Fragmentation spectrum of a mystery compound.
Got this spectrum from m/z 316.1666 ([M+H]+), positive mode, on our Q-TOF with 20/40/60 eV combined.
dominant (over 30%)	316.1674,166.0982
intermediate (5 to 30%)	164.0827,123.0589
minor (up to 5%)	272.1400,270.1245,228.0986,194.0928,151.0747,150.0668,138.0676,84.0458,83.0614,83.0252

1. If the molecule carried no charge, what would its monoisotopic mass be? 315.1583
2. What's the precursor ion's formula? C17H22N3O3+
3. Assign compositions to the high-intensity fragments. 166.0982 C8H12N3O+; 164.0827 C8H10N3O+; 83.0614 C4H7N2+
4. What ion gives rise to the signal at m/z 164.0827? C8H10N3O+
5. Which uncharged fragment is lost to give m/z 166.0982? C9H10O2
6. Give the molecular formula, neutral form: C17H21N3O3
7. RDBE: 9
8. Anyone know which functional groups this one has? methoxy; aniline nitrogen; benzene ring; morpholine; pyrimidine
9. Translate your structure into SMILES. COc1cccc(C2CN(c3nc(C)cc(OC)n3)CCO2)c1
